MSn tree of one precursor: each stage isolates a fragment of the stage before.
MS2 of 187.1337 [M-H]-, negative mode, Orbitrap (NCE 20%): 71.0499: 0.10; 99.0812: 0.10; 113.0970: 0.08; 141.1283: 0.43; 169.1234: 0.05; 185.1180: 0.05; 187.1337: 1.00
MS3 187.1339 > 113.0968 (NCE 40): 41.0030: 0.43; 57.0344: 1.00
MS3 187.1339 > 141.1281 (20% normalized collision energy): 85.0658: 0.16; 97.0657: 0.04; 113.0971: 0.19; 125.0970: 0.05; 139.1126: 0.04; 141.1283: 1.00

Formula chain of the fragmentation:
C10H19O3- -(C3H6O2)-> C7H13O-
C10H19O3- -(CH2O2)-> C9H17O-
Q: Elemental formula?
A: C10H20O3
Q: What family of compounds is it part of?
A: Lipids and lipid-like molecules > Fatty Acyls > Fatty acids and conjugates
Q: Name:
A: 5-hydroxydecanoic acid
Q: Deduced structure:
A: CCCCCC(O)CCCC(=O)O
